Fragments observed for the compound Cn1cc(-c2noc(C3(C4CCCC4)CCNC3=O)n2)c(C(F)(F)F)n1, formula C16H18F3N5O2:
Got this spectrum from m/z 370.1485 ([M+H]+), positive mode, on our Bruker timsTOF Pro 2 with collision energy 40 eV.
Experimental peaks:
67.0550/287 = C5H7+
79.0548/72
81.0705/180 = C6H9+
86.0605/52 = C4H8NO+
95.0858/86 = C7H11+
107.0862/153
109.1016/843 = C8H13+
124.1126/158 = C8H14N+
134.0970/67
152.1074/1000 = C9H14NO+
Ion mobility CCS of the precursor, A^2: 178.3
